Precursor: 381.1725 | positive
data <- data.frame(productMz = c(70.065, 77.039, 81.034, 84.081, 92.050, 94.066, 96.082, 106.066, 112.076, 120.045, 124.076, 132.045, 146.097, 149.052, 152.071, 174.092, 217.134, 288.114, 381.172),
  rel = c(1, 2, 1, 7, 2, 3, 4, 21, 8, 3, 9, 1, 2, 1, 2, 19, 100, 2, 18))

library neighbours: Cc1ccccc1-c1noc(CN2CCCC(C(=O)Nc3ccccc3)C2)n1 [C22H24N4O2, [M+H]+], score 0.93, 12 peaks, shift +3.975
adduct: [M+H]+
neutral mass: 380.1649
formula: C21H21FN4O2
fragments: 112.076 C6H10NO+; 96.082 C6H10N+; 84.081 C5H10N+
diagnostic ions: 84.081 = tetrahydropyridinium (piperidine type), 77.039 = phenyl
smiles: O=C(Nc1ccccc1)C1CCCN(Cc2nc(-c3ccc(F)cc3)no2)C1
instrument: Bruker timsTOF Pro 2
collision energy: stepped 20/40/60 eV
ccs: 197.3
